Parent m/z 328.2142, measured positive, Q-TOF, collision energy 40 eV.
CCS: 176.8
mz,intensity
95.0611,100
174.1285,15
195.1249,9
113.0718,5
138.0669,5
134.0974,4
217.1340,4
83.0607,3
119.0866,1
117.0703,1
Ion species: [M+H]+
Molecular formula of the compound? C18H25N5O
Proposed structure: CC(CNC(=O)NCc1ccnn1C)N1CCc2ccccc2C1
